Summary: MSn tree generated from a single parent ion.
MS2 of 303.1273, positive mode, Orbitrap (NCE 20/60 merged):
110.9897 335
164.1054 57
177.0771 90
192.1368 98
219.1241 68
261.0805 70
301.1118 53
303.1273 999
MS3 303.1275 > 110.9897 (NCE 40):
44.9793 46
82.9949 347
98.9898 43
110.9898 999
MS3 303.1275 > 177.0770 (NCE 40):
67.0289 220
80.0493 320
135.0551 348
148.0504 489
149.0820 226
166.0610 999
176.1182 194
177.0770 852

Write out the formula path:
C15H19N4OS+ -(C10H16N4)-> C5H3OS+
C15H19N4OS+ -(C7H10S)-> C8H9N4O+
Adduct	[M+H]+
Formula	C15H18N4OS
Smiles	Cc1nc(N2CCCC2)nc(C)c1NC(=O)c1cccs1
